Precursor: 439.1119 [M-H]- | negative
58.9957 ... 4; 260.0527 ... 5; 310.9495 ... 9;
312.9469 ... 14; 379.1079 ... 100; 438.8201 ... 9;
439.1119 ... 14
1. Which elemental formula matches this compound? C18H24N4O5S2
2. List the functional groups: amide, methoxy, sulfonamide, thioether, benzene ring, pyrazole
3. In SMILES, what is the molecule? CCn1cc(C(=O)Nc2cc(OC)cc(OC)c2)c(S(=O)(=O)N2CCSCC2)n1
4. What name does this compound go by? N-(3,5-DIMETHOXYPHENYL)-1-ETHYL-3-(THIOMORPHOLINE-4-SULFONYL)-1H-PYRAZOLE-4-CARBOXAMIDE
5. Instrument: Orbitrap ID-X
6. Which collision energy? 20% (normalized)
